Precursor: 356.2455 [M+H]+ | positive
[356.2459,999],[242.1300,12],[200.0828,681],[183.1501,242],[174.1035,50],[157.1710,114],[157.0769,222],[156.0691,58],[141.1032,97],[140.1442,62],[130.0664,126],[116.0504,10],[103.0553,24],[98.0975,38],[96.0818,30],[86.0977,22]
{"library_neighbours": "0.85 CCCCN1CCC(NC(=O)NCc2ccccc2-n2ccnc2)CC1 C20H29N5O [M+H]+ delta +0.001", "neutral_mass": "355.2372", "candidate_formulas": "C12H31ClFN9 (+2.0 ppm), C20H29N5O (+2.9 ppm), C14H31F2N5O3 (-3.6 ppm), C15H35FN3O3P (-5.0 ppm); 18 CHNOPSFCl formulas within 10 ppm", "formula": "C20H29N5O", "smiles": "CC(C)N1CCCC(CNC(=O)NCc2ccccc2-n2ccnc2)C1", "instrument": "Bruker timsTOF Pro 2", "collision_energy": "20/40/60 eV combined", "ccs": "181.4"}
